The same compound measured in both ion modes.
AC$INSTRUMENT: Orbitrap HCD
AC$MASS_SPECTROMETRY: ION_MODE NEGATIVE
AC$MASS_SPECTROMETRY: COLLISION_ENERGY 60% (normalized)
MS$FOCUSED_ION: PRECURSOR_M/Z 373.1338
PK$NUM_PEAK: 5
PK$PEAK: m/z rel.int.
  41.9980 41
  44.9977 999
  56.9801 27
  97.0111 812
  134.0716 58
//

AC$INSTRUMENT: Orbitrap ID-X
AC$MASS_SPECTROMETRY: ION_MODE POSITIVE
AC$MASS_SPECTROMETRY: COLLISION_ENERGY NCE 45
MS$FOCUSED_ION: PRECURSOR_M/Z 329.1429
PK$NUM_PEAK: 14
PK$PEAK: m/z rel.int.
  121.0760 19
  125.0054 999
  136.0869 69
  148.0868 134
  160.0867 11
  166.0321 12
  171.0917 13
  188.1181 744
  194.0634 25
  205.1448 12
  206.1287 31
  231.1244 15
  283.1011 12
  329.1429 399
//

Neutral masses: 328.1356 from 373.1338 as [M+HCOO]-; 328.1356 from 329.1429 as [M+H]+.
What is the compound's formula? C17H20N4OS. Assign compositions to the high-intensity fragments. from the [M+H]+ precursor, 188.1181 C11H14N3+; 148.0868 C8H10N3+; 136.0869 C7H10N3+; 125.0054 C6H5OS+. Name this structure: N-(1-{5H,6H,7H-CYCLOPENTA[D]PYRIMIDIN-4-YL}PYRROLIDIN-3-YL)-5-METHYLTHIOPHENE-2-CARBOXAMIDE. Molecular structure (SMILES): Cc1ccc(C(=O)NC2CCN(c3ncnc4c3CCC4)C2)s1.
